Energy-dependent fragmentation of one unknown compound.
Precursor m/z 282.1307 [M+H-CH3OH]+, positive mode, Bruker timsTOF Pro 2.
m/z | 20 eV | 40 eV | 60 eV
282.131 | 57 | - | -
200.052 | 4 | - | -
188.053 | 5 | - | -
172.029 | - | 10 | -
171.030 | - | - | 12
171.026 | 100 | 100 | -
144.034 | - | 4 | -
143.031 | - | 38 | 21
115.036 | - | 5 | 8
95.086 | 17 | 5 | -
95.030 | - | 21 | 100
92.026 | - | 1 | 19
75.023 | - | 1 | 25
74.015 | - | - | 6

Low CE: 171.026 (C8H5F2O2+) most intense. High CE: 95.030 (C6H4F+) most intense.
Annotate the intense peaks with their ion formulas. 171.030 C10H5NO2+, 171.026 C8H5F2O2+, 143.031 C7H5F2O+, 95.086 C7H11+, 95.030 C6H4F+, 92.026 C6H4O+, 75.023 C6H3+. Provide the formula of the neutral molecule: C16H21F2NO3. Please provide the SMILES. COC1(C)CCCN(C(=O)c2cccc(OC(F)F)c2)CC1. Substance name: 1-[3-(difluoromethoxy)benzoyl]-4-methoxy-4-methylazepane.
